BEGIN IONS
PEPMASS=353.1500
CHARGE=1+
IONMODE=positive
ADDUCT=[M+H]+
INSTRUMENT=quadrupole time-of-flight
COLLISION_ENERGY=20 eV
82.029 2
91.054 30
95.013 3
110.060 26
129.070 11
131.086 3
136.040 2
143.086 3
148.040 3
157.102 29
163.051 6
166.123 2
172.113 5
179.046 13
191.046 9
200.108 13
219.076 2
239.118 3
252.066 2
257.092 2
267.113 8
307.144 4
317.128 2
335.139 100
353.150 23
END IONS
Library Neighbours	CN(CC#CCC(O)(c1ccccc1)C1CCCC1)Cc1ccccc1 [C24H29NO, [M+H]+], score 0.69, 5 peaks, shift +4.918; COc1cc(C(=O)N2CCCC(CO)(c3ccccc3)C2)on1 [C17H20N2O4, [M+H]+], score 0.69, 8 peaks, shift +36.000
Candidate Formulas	C13H25F4O4P (+0.2 ppm), C20H20N2O4 (+1.2 ppm), C12H24F4N2O3S (-4.7 ppm), C15H20F4N2O3 (+4.9 ppm), C16H16N8O2 (+8.8 ppm); 76 CHNOPSFCl formulas within 10 ppm
Formula	C20H20N2O4
Fragments	335.139 C20H19N2O3+; 179.046 C8H7N2O3+; 157.102 C12H13+; 110.060 C6H8NO+; 91.054 C7H7+
Smiles	C(O)C1(c2ccccc2)CCCN(C(=O)c2cc(-c3ccco3)on2)C1
